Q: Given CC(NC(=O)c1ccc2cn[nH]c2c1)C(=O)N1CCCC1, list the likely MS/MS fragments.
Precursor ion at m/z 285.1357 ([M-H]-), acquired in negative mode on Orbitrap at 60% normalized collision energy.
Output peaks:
intense: m/z 116.0374 [C7H4N2-], 117.0452 [C7H5N2-], 186.0665 [C10H8N3O-]
moderate: m/z 41.9980 [CNO-], 91.0296, 142.0404 [C8H4N3-], 143.0608, 155.0481 [C9H5N3-]
